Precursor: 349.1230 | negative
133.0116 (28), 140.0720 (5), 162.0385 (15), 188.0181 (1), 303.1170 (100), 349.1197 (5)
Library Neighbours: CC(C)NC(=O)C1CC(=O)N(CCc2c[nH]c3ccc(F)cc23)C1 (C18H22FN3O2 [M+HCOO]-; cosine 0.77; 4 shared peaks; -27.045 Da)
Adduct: [M+HCOO]-
Candidate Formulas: C8H22ClFN6OS (-0.1 ppm), C16H20N2O2S (+0.8 ppm), C8H16F4N6O2 (-7.5 ppm); 42 CHNOPSFCl formulas within 10 ppm
Formula: C16H20N2O2S
Fragments: 303.1170 C16H19N2O2S-, 162.0385 C9H8NS-, 140.0720 C7H10NO2-, 133.0116 C8H5S-
Smiles: O=C(NCc1cc2ccccc2s1)NC1CCCC(O)C1
Instrument: Bruker timsTOF Pro 2
Collision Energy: 20/40/60 eV combined
Ccs: 188.3
